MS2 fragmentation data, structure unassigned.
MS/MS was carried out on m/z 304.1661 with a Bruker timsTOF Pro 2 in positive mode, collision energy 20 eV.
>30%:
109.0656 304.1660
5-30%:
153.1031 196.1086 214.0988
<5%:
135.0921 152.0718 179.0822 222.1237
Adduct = [M+H]+
Precursor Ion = C16H22N3O3+
Fragments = 214.0988 C12H12N3O+, 196.1086 C9H14N3O2+, 179.0822 C9H11N2O2+, 153.1031 C8H13N2O+, 109.0656 C7H9O+
Formula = C16H21N3O3
Smiles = Cc1ccc(C(C)NC(=O)C2CCOC2c2ccnn2C)o1
